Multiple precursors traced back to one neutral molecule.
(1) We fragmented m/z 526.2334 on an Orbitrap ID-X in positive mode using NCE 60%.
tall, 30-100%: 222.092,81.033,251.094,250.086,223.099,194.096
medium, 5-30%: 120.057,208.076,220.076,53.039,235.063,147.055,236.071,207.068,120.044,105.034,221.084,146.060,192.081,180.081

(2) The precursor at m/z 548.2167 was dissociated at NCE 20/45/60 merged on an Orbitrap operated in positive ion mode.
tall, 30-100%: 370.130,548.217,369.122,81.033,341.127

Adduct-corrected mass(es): 525.2261 from 526.2334 as [M+H]+, 525.2275 from 548.2167 as [M+Na]+.
Q: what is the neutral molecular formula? C31H31N3O5. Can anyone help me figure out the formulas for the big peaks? from the [M+H]+ precursor, 251.094 C16H13NO2+; 250.086 C16H12NO2+; 223.099 C15H13NO+; 222.092 C15H12NO+; 81.033 C5H5O+. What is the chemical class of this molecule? Diazanaphthalenes / Benzodiazines. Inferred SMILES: COc1ccc(C2Nc3ccccc3C(=O)N2Cc2ccco2)cc1COc1c(C)cc(NC(C)=O)cc1C.
